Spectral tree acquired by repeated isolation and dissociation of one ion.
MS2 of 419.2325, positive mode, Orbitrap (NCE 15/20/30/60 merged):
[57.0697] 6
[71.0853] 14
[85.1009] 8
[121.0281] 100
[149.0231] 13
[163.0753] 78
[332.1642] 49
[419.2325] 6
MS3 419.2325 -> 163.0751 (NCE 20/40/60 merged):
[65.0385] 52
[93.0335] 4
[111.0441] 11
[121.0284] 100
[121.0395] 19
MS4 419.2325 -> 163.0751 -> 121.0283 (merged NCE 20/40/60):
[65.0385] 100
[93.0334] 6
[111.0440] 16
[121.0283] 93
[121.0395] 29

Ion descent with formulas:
C26H31N2O3+ -(C16H20N2O)-> C10H11O2+ -(C3H6)-> C7H5O2+
{"adduct": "[M+H]+", "formula": "C26H30N2O3", "smiles": "CC(C)Oc1ccc(C(=O)NCC(c2cccc3ccccc23)N2CCOCC2)cc1"}
